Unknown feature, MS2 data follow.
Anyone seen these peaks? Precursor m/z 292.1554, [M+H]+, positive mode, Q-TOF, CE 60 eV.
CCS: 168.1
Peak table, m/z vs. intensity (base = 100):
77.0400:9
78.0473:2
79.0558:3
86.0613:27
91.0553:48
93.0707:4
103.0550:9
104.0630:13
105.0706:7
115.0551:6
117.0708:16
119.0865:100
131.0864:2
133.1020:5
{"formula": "C16H21NO4", "smiles": "Cc1ccc(CCC(=O)N2CCOCC2C(=O)O)c(C)c1"}
